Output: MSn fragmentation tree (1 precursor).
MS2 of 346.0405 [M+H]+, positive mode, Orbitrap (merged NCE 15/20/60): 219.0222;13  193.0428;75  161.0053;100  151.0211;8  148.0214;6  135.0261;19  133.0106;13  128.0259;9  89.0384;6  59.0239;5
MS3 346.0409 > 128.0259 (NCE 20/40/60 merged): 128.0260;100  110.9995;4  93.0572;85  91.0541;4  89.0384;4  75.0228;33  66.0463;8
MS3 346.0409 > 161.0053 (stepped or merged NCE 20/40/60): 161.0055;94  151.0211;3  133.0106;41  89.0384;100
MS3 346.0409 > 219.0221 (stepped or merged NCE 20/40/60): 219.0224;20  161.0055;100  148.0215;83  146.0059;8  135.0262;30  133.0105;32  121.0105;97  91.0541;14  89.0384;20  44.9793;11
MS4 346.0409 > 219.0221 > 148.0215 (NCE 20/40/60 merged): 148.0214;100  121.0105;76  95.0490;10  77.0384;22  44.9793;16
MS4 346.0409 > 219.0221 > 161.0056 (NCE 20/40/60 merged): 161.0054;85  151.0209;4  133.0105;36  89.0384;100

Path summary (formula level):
C16H13ClN3O2S+ -(C10H6N2O2S)-> C6H7ClN+
C16H13ClN3O2S+ -(C7H8ClN3O)-> C9H5OS+
C16H13ClN3O2S+ -(C6H6ClN)-> C10H7N2O2S+ -(C2HNO2)-> C8H6NS+
C16H13ClN3O2S+ -(C6H6ClN)-> C10H7N2O2S+ -(CH2N2O)-> C9H5OS+
FORMULA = C16H12ClN3O2S
SMILES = O=C(NNC(=O)c1csc2ccccc12)Nc1cccc(Cl)c1
